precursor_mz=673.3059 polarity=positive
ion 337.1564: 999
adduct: [2M+H]+
neutral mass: 336.1485
formula: C17H21FN2O4
instrument: Bruker timsTOF Pro 2
collision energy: 20 eV
ccs: 246.9
